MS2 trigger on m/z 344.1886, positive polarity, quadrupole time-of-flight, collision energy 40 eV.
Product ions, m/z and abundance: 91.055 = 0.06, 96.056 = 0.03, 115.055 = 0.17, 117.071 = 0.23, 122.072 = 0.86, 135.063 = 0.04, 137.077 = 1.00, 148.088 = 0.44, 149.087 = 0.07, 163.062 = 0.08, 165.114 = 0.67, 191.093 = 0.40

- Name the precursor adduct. [M+H]+
- Which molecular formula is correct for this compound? C18H22FN5O
- Predicted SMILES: Cc1ccc(C(C)NC(=O)N2CCN(c3cccnn3)CC2)cc1F
